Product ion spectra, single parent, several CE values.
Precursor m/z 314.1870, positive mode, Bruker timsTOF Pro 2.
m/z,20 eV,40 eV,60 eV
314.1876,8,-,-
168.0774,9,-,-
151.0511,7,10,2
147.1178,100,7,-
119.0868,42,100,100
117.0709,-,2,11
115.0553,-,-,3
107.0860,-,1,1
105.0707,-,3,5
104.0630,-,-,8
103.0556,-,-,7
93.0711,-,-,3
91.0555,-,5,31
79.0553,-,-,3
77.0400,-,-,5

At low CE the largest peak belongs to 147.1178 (C11H15+); by high CE, 119.0868 (C9H11+) is largest.
- Precursor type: [M+H]+
- Product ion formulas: 147.1178 C11H15+, 119.0868 C9H11+, 117.0709 C9H9+, 91.0555 C7H7+
- Suggest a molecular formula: C18H23N3O2
- Report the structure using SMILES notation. O=C(NC(C)Cc1ccc(C)cc1C)c1c(C)c(C)n[nH]c1=O
- Which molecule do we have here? N-[1-(2,4-dimethylphenyl)propan-2-yl]-5,6-dimethyl-3-oxo-2,3-dihydropyridazine-4-carboxamide
